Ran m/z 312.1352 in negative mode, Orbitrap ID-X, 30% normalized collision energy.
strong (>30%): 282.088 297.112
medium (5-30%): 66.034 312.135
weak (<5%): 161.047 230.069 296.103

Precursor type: [M-H]-. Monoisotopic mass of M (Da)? 313.1426. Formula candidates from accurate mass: C17H19N3O3 (-0.5 ppm), C14H23ClF3NO (+1.4 ppm), C12H19F4N3O2 (+3.6 ppm), C14H20FN3O4 (-4.2 ppm), C10H16FN9O2 (+4.4 ppm); 17 CHNOPSFCl formulas within 5 ppm. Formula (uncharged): C17H19N3O3. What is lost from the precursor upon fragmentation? CH3 (a methyl radical) to 297.112. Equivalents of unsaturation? 10. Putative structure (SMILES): COc1cc2[nH]c(C(=O)NCCn3cccc3)cc2cc1OC. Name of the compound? 5,6-dimethoxy-N-[2-(1H-pyrrol-1-yl)ethyl]-1H-indole-2-carboxamide.
